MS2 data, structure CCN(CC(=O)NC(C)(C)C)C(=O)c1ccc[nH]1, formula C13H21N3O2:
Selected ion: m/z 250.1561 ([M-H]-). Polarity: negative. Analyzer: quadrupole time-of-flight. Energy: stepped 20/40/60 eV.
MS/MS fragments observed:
strong (>30%): 151.088 157.135 165.103 250.156
medium (5-30%): 123.057 148.028 177.067 222.124
weak (<5%): 66.035 101.072 102.056
Collision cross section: 158.2
